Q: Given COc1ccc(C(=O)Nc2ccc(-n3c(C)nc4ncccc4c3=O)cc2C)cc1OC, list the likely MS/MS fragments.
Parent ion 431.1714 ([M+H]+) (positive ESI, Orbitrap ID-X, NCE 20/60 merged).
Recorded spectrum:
149.0232 : 56, 162.0661 : 225, 165.0545 : 200, 252.1131 : 41, 266.1164 : 40, 387.1449 : 54, 415.1398 : 268, 431.1712 : 1000
